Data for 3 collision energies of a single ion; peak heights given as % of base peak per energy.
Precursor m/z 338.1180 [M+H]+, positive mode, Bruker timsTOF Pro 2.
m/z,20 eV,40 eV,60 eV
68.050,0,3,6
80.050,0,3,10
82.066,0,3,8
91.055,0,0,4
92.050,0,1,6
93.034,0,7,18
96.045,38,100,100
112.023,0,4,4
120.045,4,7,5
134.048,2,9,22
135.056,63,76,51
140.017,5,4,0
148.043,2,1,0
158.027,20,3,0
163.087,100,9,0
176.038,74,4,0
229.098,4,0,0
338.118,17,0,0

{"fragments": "163.087 C9H11N2O+, 135.056 C7H7N2O+, 134.048 C7H6N2O+, 93.034 C6H5O+", "formula": "C15H19N3O4S", "smiles": "CCOc1ccccc1-c1noc(CC2CNCCS2(=O)=O)n1"}
